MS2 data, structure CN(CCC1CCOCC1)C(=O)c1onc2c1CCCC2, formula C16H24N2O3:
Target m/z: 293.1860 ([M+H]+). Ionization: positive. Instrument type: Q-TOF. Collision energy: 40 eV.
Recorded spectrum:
150.0554:100 [C8H8NO2+]
122.0608:20 [C7H8NO+]
113.0970:15 [C7H13O+]
80.0142:11 [C4H2NO+]
94.0664:9 [C6H8N+]
95.0864:8 [C7H11+]
181.0980:5 [C9H13N2O2+]
81.0345:3 [C5H5O+]
193.0976:2 [C10H13N2O2+]
83.0865:2 [C6H11+]
Ion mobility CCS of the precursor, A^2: 173.1
